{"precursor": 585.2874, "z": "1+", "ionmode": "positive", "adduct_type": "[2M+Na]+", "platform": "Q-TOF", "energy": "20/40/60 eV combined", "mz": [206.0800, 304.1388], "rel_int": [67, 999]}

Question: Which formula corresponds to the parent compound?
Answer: C12H19N5O3
Question: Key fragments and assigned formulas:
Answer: 304.1388 C12H19N5NaO3+
Question: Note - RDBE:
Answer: 6
Question: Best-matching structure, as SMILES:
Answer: C1(OC)CCCCN(CC(=O)Nc2ncnn2C)C1=O
